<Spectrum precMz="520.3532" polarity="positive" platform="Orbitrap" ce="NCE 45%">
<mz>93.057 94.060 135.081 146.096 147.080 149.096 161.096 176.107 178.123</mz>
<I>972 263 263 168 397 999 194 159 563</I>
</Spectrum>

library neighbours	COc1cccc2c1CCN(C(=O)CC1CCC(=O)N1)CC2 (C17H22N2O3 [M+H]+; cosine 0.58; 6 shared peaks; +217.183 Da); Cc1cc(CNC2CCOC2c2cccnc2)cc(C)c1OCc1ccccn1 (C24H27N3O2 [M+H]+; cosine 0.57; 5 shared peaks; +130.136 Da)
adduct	[M+H]+
formula	C32H45N3O3
